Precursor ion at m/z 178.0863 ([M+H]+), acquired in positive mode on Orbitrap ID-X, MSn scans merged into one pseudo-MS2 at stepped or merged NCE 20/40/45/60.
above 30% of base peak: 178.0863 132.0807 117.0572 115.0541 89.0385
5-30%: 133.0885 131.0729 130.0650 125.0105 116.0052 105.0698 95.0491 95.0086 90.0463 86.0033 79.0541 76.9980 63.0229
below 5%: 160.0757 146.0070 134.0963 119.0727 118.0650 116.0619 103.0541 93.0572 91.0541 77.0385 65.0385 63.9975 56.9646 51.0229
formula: C10H11NO2
precursor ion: C10H12NO2+
fragments: 133.0885 C9H11N+; 132.0807 C9H10N+; 130.0650 C9H8N+; 117.0572 C8H7N+; 115.0541 C9H7+; 105.0698 C8H9+; 90.0463 C7H6+; 89.0385 C7H5+
diagnostic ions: 91.0541 = benzyl/tropylium
smiles: O=C(O)Cc1ccc2c(c1)NCC2
